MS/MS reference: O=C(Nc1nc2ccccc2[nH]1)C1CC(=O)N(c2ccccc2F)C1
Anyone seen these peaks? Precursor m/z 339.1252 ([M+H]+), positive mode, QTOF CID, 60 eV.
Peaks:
**High, > 30 %** 134.072 / 124.057
**Mid, 5–30 %** 160.051 / 77.039 / 146.072 / 170.072 / 188.082
**Low, ≤ 5 %** 122.041
CCS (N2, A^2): 179.4
